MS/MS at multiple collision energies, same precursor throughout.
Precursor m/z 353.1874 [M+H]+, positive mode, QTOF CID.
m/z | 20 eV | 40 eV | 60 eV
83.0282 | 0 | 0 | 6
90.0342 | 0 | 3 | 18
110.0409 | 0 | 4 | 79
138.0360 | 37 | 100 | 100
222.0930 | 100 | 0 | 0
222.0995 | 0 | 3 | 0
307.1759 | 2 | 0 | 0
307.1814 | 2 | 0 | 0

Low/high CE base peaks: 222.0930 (C12H13FNO2+) / 138.0360 (C7H5FNO+).
{"fragments": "222.0930 C12H13FNO2+, 138.0360 C7H5FNO+, 110.0409 C6H5FN+, 90.0342 C6H4N+", "formula": "C18H25FN2O4", "smiles": "CC(C)CC(=O)Nc1ccc(C(=O)NC(CC(C)C)C(=O)O)cc1F", "name": "(2R)-2-{[3-fluoro-4-(3-methylbutanamido)phenyl]formamido}-4-methylpentanoic acid"}
